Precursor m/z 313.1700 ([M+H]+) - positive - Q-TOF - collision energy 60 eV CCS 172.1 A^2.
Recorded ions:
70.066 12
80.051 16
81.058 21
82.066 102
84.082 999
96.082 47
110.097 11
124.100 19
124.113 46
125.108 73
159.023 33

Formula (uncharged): C14H24N4O2S. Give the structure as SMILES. CCC1CN2CCCC2CN1S(=O)(=O)c1cnn(CC)c1.
